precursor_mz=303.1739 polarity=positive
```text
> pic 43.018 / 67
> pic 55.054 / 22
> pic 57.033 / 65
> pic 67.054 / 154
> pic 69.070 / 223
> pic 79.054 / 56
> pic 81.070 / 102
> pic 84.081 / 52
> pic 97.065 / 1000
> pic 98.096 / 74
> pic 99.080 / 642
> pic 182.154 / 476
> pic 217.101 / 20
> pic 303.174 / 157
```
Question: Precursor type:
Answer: [M+H]+
Question: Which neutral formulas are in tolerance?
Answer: C14H26N2O3S (+0.7 ppm), C14H24ClFN4 (-2.4 ppm), C17H22F4 (+2.8 ppm); 9 CHNOPSFCl formulas within 5 ppm
Question: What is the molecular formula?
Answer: C14H26N2O3S
Question: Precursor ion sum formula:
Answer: C14H27N2O3S+
Question: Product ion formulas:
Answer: 182.154 C11H20NO+, 99.080 C6H11O+, 98.096 C6H12N+, 97.065 C6H9O+, 81.070 C6H9+, 69.070 C5H9+, 67.054 C5H7+, 43.018 C2H3O+
Question: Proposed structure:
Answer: O=S(=O)(NC1CCN(CC2CCOCC2)CC1)C1CC1
Question: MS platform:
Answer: Orbitrap ID-X
Question: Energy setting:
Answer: NCE 45
